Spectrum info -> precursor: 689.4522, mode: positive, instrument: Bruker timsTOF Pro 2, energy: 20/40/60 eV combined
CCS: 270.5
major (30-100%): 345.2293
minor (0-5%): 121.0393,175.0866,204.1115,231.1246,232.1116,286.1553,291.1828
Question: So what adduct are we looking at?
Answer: [2M+H]+
Question: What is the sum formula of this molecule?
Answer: C19H28N4O2
Question: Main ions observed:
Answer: 345.2293 C19H29N4O2+, 291.1828 C15H23N4O2+, 175.0866 C10H11N2O+
Question: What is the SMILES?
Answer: C1CCC(C(=O)NC(C)C)CN1C(=O)c1ccnc(NC2CCC2)c1
